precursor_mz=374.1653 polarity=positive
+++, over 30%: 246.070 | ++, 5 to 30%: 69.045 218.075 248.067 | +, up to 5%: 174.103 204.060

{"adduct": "[M+H]+", "candidate_formulas": "C18H23N5O2S (+2.1 ppm), C15H21F2N5O4 (+5.0 ppm), C13H29FN3O4PS (-5.4 ppm), C11H24FN5O8 (-7.7 ppm), C15H19N9O3 (-8.2 ppm); 74 CHNOPSFCl formulas within 10 ppm", "formula": "C18H23N5O2S", "fragments": "246.070 C12H12N3OS+, 218.075 C11H12N3S+, 69.045 C3H5N2+", "smiles": "CC(=O)N1CCN(C(=O)CSc2nnc(C)n2-c2ccc(C)cc2)CC1", "instrument": "Bruker timsTOF Pro 2", "collision_energy": "40 eV", "ccs": "183.6"}
